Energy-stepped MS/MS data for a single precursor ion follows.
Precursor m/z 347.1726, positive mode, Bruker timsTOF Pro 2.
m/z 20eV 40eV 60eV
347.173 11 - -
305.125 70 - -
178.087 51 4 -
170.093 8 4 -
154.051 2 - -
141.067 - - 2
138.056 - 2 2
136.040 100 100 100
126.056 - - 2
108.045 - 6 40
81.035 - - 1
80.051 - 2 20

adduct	[M+H]+
formula	C17H22N4O4
name	7-(6-methyl-2-propoxypyridine-3-carbonyl)-1,3,7-triazaspiro[4.5]decane-2,4-dione
smiles	CCCOc1nc(C)ccc1C(=O)N1CCCC2(C1)NC(=O)NC2=O
